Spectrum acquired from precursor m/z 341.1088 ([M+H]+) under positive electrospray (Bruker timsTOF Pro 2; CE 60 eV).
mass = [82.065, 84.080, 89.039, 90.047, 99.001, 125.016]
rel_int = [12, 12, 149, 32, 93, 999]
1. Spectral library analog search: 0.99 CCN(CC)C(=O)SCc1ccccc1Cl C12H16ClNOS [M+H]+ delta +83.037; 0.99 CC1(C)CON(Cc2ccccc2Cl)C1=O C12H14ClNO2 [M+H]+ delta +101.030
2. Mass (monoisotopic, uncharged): 340.1012
3. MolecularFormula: C16H21ClN2O2S
4. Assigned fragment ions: 125.016 C7H6Cl+, 90.047 C7H6+, 89.039 C7H5+
5. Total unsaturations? 7
6. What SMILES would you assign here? CC(=O)N1CCC(CNC(=O)CSCc2ccc(Cl)cc2)C1
